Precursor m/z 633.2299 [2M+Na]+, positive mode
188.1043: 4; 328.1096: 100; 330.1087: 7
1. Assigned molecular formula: C15H19N3O2S
2. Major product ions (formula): 188.1043 C10H15NNaO+
3. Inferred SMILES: CCOC(CNC(=O)NCc1nccs1)c1ccccc1
4. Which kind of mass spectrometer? Bruker timsTOF Pro 2
5. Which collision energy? stepped 20/40/60 eV
6. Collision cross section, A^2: 247.8
